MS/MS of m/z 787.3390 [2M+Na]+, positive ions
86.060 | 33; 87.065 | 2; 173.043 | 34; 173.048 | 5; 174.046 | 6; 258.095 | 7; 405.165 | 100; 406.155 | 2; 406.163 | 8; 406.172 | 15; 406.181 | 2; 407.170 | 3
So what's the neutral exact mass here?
382.1753
Q: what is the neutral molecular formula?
C19H22N6O3
Compound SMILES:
CCc1cccc(NC(=O)N2CCOCC2c2noc(-c3cnn(C)c3)n2)c1
Instrument:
Bruker timsTOF Pro 2
Collision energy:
60 eV
CCS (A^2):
272.4
